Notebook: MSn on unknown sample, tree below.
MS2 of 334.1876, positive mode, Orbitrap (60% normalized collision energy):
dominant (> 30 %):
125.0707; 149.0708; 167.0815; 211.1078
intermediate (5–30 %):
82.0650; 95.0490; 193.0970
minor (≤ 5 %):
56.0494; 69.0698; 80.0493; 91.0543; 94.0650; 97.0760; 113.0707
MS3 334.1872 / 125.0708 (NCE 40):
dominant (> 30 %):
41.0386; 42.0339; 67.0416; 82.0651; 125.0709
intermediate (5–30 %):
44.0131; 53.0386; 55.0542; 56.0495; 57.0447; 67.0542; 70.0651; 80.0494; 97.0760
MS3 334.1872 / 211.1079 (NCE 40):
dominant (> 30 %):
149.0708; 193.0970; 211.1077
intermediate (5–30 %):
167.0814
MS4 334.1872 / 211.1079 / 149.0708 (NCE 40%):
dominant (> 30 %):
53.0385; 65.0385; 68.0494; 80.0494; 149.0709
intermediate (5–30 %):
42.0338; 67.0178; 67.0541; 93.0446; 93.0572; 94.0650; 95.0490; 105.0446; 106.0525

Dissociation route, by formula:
C16H24N5O3+, minus C10H15N3O2 gives C6H9N2O+
Adduct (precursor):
[M+H]+
Composition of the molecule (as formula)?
C16H23N5O3
2D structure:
CC1=NNC(=O)C1CCNC(=O)c1nn(C)c2c1CC(C)OC2C
